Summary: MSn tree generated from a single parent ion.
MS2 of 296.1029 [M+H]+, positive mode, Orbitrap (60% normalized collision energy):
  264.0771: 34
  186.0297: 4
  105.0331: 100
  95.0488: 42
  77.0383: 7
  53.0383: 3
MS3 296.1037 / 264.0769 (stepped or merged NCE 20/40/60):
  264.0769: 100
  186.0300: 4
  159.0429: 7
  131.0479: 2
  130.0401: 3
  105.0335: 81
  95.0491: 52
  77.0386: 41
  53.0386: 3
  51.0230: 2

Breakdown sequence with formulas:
C16H14N3O3+, minus CH4O gives C15H10N3O2+
- Neutral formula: C16H13N3O3
- What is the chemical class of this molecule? Benzene and substituted derivatives / Benzophenones
- Give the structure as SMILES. COC(=O)Nc1nc2ccc(C(=O)c3ccccc3)cc2[nH]1
- Proper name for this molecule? mebendazole
